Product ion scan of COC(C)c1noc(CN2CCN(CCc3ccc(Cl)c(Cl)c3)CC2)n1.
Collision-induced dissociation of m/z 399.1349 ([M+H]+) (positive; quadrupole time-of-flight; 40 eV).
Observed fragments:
weak (up to 5%): [97.076, 111.092, 137.016, 137.108, 214.020]
medium (5 to 30%): [70.066, 98.084, 112.099]
strong (over 30%): [172.993, 228.035, 271.077]
